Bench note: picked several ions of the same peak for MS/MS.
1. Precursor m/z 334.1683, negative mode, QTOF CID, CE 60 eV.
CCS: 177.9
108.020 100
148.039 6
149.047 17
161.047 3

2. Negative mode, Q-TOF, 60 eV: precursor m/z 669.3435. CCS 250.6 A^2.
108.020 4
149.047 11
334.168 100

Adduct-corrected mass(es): 335.1756 from 334.1683 as [M-H]-; 335.1754 from 669.3435 as [2M-H]-.
Question: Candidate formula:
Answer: C16H22FN5O2
Question: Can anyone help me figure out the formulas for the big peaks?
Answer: from the [M-H]- precursor, 149.047 C6H5N4O-
Question: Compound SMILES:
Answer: O=C(NCCc1nnc2c(=O)[nH]ccn12)C(F)CC1CCCCC1
